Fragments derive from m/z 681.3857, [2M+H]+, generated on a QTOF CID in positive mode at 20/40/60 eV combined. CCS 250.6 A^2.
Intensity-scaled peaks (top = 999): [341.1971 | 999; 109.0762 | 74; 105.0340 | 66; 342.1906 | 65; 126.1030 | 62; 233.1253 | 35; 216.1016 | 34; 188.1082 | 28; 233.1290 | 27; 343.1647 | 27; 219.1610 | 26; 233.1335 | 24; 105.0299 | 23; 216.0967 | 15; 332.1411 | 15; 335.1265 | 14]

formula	C19H24N4O2
diagnostic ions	105.0340 = benzoyl
smiles	CCc1cc(CNC(=O)C2CCN(C(=O)c3ccccc3)CC2)[nH]n1
